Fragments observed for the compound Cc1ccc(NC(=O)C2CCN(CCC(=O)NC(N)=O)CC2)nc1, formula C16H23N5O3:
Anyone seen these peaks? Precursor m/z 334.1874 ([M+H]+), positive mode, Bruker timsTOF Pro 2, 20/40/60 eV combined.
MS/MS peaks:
# peak_mz | relative abundance
317.1619 | 100
209.0933 | 37
232.1453 | 32
124.0763 | 21
96.0816 | 16
109.0768 | 9
121.0769 | 6
139.0874 | 5
181.0978 | 5
201.1031 | 5
106.0661 | 4
173.1081 | 3
185.1080 | 3
92.0502 | 3
189.1033 | 2
203.1188 | 2
334.1884 | 2
Collision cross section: 176.1
